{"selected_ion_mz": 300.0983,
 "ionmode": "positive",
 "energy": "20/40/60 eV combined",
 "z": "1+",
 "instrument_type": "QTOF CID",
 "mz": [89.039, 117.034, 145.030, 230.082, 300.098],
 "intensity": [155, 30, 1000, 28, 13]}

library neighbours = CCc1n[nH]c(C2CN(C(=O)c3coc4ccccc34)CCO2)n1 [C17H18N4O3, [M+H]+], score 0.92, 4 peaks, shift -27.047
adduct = [M+H]+
candidate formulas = C15H13N3O4 (+1.4 ppm), C12H17ClF3NO2 (+3.5 ppm), C14H16F2NO2P (+7.9 ppm), C10H19F2N3OS2 (-9.2 ppm); 40 CHNOPSFCl formulas within 10 ppm
formula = C15H13N3O4
fragments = 145.030 C9H5O2+, 117.034 C8H5O+, 89.039 C7H5+
smiles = O=C(c1coc2ccccc12)N1CCOCC1c1ncon1
